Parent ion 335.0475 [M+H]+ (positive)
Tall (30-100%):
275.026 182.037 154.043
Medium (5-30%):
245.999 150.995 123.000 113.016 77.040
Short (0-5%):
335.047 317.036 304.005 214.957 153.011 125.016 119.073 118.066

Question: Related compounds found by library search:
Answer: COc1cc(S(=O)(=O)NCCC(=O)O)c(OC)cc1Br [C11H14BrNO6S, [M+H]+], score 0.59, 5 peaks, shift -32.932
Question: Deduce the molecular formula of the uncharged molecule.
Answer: C12H15ClN2O5S
Question: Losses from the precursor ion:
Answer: H2O (water) to 317.036; CH5N (methylamine) to 304.005; C2H4O2 (acetic acid) to 275.026
Question: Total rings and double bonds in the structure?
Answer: 6
Question: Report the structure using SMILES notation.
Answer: CNC(=O)c1cc(Cl)c(C)c(S(=O)(=O)NCCC(=O)O)c1
Question: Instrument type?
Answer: Bruker timsTOF Pro 2
Question: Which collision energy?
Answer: stepped 20/40/60 eV
